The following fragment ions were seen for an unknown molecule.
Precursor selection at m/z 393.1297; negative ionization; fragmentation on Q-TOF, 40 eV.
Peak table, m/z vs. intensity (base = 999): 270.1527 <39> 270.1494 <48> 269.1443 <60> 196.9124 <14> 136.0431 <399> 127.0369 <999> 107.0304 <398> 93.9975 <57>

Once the [M+HCOO]- adduct is accounted for, M = 393.1297 - 44.9982 = 348.1315 Da.
Elemental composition C15H22F2N2O3S (-1.2 ppm, RDBE 5), picked from 87 formulas within 10 ppm.
Product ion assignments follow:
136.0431 C4H10NO2S-, loss of C12H13F2NO3
127.0369 C7H5F2-, loss of C9H18N2O5S
107.0304 C7H4F-, loss of C9H19FN2O5S
93.9975 CH4NO2S-, loss of C15H19F2NO3
Interpreted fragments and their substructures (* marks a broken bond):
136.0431 *N(C(C)C)S(C)(=O)=O
127.0369 *c1cc(C)c(F)cc1F
93.9975 *N(*)S(C)(=O)=O
Output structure Cc1cc(C(=O)NCCCN(C(C)C)S(C)(=O)=O)c(F)cc1F, formula C15H22F2N2O3S.
